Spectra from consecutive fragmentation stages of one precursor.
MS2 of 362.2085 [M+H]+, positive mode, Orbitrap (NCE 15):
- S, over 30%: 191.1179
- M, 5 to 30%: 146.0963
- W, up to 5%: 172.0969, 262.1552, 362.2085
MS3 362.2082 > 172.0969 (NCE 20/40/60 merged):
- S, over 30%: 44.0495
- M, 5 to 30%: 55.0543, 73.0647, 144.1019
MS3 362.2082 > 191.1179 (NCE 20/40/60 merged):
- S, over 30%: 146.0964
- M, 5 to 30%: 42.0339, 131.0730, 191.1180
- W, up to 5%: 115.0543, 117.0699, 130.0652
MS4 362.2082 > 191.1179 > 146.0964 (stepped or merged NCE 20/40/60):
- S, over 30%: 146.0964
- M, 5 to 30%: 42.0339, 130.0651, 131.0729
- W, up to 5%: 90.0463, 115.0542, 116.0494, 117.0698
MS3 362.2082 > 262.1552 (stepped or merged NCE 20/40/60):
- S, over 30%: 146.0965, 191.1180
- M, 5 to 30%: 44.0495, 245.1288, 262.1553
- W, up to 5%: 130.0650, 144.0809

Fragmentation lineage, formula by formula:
C19H28N3O4+ -(C11H14N2O)-> C8H14NO3+
C19H28N3O4+ -(C8H13NO3)-> C11H15N2O+ -(CH3NO)-> C10H12N+
C19H28N3O4+ -(C5H8O2)-> C14H20N3O2+
Question: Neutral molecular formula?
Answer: C19H27N3O4
Question: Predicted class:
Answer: Organic acids and derivatives > Carboxylic acids and derivatives > Amino acids, peptides, and analogues
Question: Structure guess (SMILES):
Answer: CC(NC(=O)C(O)C(C)C)C(=O)NC1C(=O)N(C)CCc2ccccc21
Question: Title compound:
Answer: Semagacestat
